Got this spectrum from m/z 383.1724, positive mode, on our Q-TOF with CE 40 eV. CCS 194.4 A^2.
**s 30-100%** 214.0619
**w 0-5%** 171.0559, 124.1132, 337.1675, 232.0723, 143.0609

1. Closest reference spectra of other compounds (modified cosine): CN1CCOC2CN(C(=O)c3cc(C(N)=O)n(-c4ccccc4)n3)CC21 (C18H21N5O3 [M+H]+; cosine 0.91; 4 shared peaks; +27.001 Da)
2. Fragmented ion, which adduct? [M+H]+
3. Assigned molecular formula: C20H22N4O4
4. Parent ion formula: C20H23N4O4+
5. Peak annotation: 214.0619 C11H8N3O2+; 171.0559 C10H7N2O+
6. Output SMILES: c1ccc(-n2nc(C(=O)N3C(C(=O)O)CC4CCCCC43)cc2C(N)=O)cc1
